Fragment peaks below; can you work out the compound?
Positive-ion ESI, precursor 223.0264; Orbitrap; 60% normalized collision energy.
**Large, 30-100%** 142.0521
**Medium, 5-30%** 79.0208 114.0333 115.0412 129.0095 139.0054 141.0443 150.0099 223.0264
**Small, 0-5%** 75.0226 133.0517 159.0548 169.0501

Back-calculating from [M+H]+, 223.0264 - 1.0073 yields a neutral mass of 222.0191 Da.
Formula: C10H7ClN2O2, -2.2 ppm, RDBE 8 (one of 9 candidates at 5 ppm).
Can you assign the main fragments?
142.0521 C9H6N2+, loss of CH2ClO2
141.0443 C9H5N2+, loss of CH3ClO2
75.0226 C6H3+, loss of C4H5ClN2O2
Fragment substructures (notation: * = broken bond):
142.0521 *c1ccc(-n2ccc(*)n2)cc1
141.0443 *c1ccc(-n2ccc(*)n2)cc1
75.0226 *c1ccc(*)cc1
Structure: O=C(O)c1ccn(-c2ccc(Cl)cc2)n1 (C10H7ClN2O2).
